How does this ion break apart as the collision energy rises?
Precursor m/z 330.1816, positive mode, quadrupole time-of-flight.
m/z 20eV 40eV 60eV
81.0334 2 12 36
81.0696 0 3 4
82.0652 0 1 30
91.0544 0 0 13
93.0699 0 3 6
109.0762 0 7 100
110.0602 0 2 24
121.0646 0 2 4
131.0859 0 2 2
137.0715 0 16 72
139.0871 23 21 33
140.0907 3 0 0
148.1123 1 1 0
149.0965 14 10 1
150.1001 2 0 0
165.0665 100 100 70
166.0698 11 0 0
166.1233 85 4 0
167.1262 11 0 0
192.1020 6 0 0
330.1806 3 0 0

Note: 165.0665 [C8H9N2O2+] is the top peak at low CE, replaced by 109.0762 [C6H9N2+] once the energy is high.
Ion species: [M+H]+
Identify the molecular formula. C18H23N3O3
SMILES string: Cc1ccn(C)c(=O)c1NC(=O)N1CCC(C)CC1c1ccco1
Name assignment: N-(1,4-dimethyl-2-oxo-1,2-dihydropyridin-3-yl)-2-(furan-2-yl)-4-methylpiperidine-1-carboxamide
